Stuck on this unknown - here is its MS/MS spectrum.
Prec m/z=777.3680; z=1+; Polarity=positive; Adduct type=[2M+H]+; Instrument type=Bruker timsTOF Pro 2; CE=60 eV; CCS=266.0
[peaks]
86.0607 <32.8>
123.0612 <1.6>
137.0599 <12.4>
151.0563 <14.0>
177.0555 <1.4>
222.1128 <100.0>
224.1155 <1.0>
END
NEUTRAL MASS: 388.1798
FRAGMENTS: 222.1128 C12H16NO3+, 137.0599 C8H9O2+, 86.0607 C4H8NO+
FORMULA: C21H25FN2O4
RDBE: 10
SMILES: CCNC(=O)COc1ccc(CNC2CCOc3ccc(F)cc32)cc1OC
